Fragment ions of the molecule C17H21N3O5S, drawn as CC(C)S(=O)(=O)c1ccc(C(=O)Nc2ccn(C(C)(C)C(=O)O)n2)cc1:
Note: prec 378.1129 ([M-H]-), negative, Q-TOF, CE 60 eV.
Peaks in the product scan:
(93.034,637)  (108.021,544)  (108.058,1000)  (139.993,785)  (145.040,790)  (183.048,489)  (185.059,841)  (212.084,726)
